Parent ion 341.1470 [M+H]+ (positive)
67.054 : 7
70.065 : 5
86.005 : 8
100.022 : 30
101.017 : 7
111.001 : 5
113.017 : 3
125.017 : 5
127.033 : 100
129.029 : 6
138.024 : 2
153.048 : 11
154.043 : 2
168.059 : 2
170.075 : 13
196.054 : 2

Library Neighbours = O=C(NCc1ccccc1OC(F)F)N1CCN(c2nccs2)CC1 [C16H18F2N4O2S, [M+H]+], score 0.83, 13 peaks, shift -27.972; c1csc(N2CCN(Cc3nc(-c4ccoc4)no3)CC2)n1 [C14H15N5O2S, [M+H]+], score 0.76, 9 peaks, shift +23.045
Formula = C15H24N4OS2
Fragments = 170.075 C7H12N3S+; 153.048 C7H9N2S+; 127.033 C5H7N2S+; 111.001 C4H3N2S+; 101.017 C3H5N2S+; 86.005 C3H4NS+; 70.065 C4H8N+; 67.054 C5H7+
Smiles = CCSC1CCC(NC(=O)N2CCN(c3nccs3)CC2)C1
Instrument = Bruker timsTOF Pro 2
Collision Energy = 60 eV
Ccs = 172.7
